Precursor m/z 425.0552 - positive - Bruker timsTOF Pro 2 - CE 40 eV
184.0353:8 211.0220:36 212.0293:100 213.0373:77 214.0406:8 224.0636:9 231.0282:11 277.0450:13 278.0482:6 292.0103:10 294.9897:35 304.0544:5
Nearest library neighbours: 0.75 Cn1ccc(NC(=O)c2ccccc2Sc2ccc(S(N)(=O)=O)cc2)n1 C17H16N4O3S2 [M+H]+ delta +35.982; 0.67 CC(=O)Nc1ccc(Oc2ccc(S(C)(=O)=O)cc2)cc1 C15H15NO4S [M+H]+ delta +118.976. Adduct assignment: [M+H]+. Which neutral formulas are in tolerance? C17H14F2N4O3S2 (+0.9 ppm), C14H15F3N4O4S2 (-1.8 ppm), C20H14ClN4O3P (-3.0 ppm); 326 CHNOPSFCl formulas within 10 ppm. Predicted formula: C17H14F2N4O3S2. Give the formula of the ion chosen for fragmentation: C17H15F2N4O3S2+. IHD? 12. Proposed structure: NS(=O)(=O)c1ccc(Sc2ccccc2C(=O)Nc2cnn(C(F)F)c2)cc1.
